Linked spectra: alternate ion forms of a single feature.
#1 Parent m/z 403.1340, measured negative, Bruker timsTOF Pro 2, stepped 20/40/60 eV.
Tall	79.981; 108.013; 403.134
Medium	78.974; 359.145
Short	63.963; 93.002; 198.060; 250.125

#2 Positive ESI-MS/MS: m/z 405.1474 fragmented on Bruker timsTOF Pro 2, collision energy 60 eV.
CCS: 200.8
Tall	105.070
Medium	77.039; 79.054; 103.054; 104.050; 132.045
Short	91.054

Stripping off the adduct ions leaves 404.1413 from 403.1340 as [M-H]-; 404.1401 from 405.1474 as [M+H]+.
Formula	C20H24N2O5S
Fragments	from the [M-H]- precursor, 359.145 C19H23N2O3S-, 108.013 C2H6NO2S-, 93.002 C2H5O2S-, 79.981 H2NO2S-, 78.974 HNO2S-
Smiles	S(=O)(=O)(CC)NCc1ccc(C(=O)N(CC(=O)O)Cc2ccc(C)cc2)cc1
